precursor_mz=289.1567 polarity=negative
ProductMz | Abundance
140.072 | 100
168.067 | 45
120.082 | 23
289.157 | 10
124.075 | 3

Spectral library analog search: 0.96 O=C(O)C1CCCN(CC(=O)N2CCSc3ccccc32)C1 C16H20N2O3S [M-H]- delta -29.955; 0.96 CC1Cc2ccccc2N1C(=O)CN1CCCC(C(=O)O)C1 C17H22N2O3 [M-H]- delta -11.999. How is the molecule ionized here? [M-H]-. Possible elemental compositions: C9H22N8OS (+0.9 ppm), C14H27O4P (-2.5 ppm), C16H22N2O3 (+3.2 ppm), C14H19FN6 (-5.3 ppm), C16H25ClF2 (+9.3 ppm); 15 CHNOPSFCl formulas within 10 ppm. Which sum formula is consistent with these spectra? C16H22N2O3. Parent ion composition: C16H21N2O3-. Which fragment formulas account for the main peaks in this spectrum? 168.067 C8H10NO3-, 140.072 C7H10NO2-, 120.082 C8H10N-. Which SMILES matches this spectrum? c1cccc(N(CC)C(=O)CN2CCCCC2C(=O)O)c1. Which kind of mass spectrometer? Bruker timsTOF Pro 2. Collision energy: 20 eV. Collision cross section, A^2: 172.7.
